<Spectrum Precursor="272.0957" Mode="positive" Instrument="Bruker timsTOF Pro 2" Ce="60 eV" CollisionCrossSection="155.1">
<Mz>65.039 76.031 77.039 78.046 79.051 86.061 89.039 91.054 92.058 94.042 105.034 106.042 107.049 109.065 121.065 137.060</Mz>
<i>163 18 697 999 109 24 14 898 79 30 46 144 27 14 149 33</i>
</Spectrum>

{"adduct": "[M+H]+", "formula": "C12H17NO4S", "precursor_ion": "C12H18NO4S+", "fragments": "91.054 C7H7+, 78.046 C6H6+, 77.039 C6H5+", "groups": "methoxy; sulfonamide; benzene ring; morpholine", "smiles": "COc1ccc(S(=O)(=O)N2CCOCC2)c(C)c1", "name": "4-(4-methoxy-2-methylbenzenesulfonyl)morpholine"}
